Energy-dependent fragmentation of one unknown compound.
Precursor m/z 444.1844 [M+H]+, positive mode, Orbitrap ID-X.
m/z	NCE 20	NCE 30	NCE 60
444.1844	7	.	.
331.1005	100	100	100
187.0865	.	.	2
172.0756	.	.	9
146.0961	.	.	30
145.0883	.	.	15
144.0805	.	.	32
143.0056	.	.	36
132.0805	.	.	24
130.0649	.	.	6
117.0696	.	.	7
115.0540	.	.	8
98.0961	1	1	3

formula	C24H27ClFN3O2
smiles	Fc1ccc(CNC(=O)CN2CCc3ccccc3C2C(=O)N2CCCCC2)c(Cl)c1
name	N-[(2-CHLORO-4-FLUOROPHENYL)METHYL]-2-[1-(PIPERIDINE-1-CARBONYL)-1,2,3,4-TETRAHYDROISOQUINOLIN-2-YL]ACETAMIDE
